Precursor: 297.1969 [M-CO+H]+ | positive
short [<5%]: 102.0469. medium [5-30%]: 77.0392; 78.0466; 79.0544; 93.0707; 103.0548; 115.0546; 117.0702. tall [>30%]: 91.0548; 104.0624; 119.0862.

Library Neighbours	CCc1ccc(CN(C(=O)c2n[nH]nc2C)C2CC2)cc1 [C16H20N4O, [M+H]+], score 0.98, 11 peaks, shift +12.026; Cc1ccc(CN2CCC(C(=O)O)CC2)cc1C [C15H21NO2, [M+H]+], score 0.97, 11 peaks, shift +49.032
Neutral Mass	324.1838
Formula	C20H24N2O2
Rdbe	10
Smiles	O=C(C1CC(c2ccccc2)C1)N1CCN(Cc2ccco2)CC1
Instrument	Bruker timsTOF Pro 2
Collision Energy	60 eV
